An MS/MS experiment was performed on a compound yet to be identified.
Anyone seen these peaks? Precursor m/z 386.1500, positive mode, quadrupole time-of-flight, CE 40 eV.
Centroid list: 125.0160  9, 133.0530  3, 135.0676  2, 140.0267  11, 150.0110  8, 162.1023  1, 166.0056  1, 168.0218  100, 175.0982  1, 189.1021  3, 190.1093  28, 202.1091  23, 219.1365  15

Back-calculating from [M+H]+, 386.1500 - 1.0073 yields a neutral mass of 385.1427 Da.
The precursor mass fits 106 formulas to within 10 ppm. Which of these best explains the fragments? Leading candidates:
C13H17F2N9O3 +1.3 ppm, 100%
C16H19N9OS -1.6 ppm, 100%
C15H23N5O5S +1.9 ppm, 100%
C18H20ClN7O +2.4 ppm, 100%
Fragments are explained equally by C18H20ClN7O and C13H17F2N9O3; identified formula C18H20ClN7O (+2.4 ppm, RDBE 12).
The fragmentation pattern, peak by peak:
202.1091 C10H12N5+, loss of C8H9ClN2O
190.1093 C9H12N5+, loss of C9H9ClN2O
168.0218 C8H7ClNO+, loss of C10H14N6
150.0110 C8H5ClN+, loss of C10H16N6O
140.0267 C7H7ClN+, loss of C11H14N6O
125.0160 C7H6Cl+, loss of C11H15N7O; chlorobenzyl
For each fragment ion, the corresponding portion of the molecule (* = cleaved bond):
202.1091 *Cc1c[nH]nc1C(C*)c1nnc(CC)[nH]1
168.0218 *C(=O)c1ccc(Cl)cc1NC
140.0267 *c1ccc(Cl)cc1NC
Conclusion: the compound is Clc1ccc(C(=O)N2Cc3c[nH]nc3C(c3nnc(CC)[nH]3)C2)c(NC)c1, formula C18H20ClN7O.
